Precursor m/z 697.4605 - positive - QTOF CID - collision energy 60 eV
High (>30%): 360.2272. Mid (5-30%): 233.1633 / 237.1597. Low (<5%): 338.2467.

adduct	[2M+Na]+
formula	C18H31N3O3
groups	amide; urea; piperidine
smiles	CC1CCN(C(=O)C2CCN(C(=O)NCC3CCCO3)CC2)CC1
